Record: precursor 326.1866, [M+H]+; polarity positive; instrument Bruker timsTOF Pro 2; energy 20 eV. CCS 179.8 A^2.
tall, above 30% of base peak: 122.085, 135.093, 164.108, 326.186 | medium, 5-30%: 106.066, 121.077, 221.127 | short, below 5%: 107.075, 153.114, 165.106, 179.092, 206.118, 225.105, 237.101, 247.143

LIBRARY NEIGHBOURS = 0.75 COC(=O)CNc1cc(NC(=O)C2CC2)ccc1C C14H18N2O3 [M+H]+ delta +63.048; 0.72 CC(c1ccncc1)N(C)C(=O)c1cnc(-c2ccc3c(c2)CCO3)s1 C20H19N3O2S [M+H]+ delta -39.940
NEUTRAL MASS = 325.1790
CANDIDATE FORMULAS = C10H25FN7O2P (+0.6 ppm), C19H23N3O2 (+0.9 ppm), C9H21F2N9O2 (+2.1 ppm); 28 CHNOPSFCl formulas within 10 ppm
FORMULA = C19H23N3O2
PRECURSOR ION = C19H24N3O2+
FRAGMENTS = 164.108 C10H14NO+, 135.093 C8H11N2+, 122.085 C7H10N2+
SMILES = COc1ccc2c(c1)CCCN2C(=O)CNC(C)c1ccncc1
